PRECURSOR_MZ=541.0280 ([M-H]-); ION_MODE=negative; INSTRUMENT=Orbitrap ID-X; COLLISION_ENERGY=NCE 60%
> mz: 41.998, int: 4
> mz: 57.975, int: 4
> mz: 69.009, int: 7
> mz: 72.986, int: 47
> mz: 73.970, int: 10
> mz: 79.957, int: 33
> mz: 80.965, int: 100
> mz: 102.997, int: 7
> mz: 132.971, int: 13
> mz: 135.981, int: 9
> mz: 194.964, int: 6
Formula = C18H18N6O8S3
Fragments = 80.965 HO3S-; 79.957 O3S-; 57.975 CNS-; 41.998 CNO-
Class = Lactams / Beta lactams
Smiles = O=C(O)C1=C(CSc2nnnn2CS(=O)(=O)O)CSC2C(NC(=O)C(O)c3ccccc3)C(=O)N12
Name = Cefonicid
